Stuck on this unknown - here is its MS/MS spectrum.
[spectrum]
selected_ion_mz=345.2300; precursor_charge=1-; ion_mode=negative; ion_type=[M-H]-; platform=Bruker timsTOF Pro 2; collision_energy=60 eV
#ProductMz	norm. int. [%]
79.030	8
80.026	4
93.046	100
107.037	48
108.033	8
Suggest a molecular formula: C19H30N4O2. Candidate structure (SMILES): CCCC(CC)C(=O)N1CCC(NC(=O)c2cncnc2C(C)C)C1.
